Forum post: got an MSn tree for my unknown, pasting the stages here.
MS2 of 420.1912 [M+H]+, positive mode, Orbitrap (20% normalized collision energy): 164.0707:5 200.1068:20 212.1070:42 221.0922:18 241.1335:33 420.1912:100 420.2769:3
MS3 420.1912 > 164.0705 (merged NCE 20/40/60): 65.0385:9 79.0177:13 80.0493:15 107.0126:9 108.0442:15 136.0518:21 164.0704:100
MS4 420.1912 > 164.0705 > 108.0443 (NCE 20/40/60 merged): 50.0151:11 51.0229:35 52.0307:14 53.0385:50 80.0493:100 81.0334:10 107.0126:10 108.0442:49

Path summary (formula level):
C24H26N3O4+ -(C15H16N2O2)-> C9H10NO2+ -(C3H4O)-> C6H6NO+
Formula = C24H25N3O4
Smiles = Cc1cc(C)c2[nH]c3c(c(=O)c2c1)CN(CC(=O)Nc1ccc2c(c1)OCCO2)CC3
